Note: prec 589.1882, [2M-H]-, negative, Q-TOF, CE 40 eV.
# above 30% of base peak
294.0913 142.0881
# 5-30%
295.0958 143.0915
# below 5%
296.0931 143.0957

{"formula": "C15H18ClNO3", "smiles": "O=C(Cc1ccc(Cl)cc1)NC1(C(=O)O)CCCCC1"}
